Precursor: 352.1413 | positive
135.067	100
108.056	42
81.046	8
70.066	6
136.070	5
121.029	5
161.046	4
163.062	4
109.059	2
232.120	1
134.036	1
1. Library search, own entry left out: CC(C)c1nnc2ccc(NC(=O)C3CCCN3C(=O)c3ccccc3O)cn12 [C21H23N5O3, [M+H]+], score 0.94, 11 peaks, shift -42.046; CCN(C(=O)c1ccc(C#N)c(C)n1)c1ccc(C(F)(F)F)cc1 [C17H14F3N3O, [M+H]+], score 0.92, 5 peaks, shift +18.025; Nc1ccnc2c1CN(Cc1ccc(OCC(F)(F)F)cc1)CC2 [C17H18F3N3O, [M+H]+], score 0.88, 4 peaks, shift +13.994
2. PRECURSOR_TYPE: [M+H]+
3. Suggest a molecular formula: C18H17N5O3
4. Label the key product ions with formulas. 135.067 C6H7N4+; 81.046 C4H5N2+; 70.066 C4H8N+
5. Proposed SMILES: O=C(Nc1ccc2nncn2c1)C1CCCN1C(=O)c1ccccc1O
6. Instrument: Bruker timsTOF Pro 2
7. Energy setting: 60 eV
8. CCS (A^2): 189.0
